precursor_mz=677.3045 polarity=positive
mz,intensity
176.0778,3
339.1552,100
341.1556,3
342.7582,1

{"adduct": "[2M+H]+", "neutral_mass": "338.1476", "formula": "C14H24F2N2O3S", "groups": "amide, sulfonamide, piperidine", "smiles": "CCS(=O)(=O)N1CCCC(C(=O)N2CC(C)(CC(F)F)C2)C1", "instrument": "Bruker timsTOF Pro 2", "collision_energy": "40 eV", "ccs": "240.5"}
